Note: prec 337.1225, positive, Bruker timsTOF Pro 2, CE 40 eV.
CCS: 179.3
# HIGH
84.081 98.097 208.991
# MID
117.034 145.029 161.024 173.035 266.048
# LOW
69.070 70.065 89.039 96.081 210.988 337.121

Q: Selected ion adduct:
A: [M+H]+
Q: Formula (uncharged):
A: C16H20N2O4S
Q: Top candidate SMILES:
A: C1CCCN1CCN(C)S(=O)(=O)c1ccc2oc(=O)ccc2c1
